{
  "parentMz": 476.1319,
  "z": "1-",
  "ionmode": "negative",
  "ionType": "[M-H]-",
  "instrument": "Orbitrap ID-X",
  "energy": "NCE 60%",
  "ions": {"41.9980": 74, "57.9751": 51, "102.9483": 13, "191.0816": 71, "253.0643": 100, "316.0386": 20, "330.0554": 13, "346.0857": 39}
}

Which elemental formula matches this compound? C22H27N3O5S2
Structure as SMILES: CCCCN1C(SCC(=O)NCc2cccc(OC)c2OC)=NS(=O)(=O)c2ccccc21
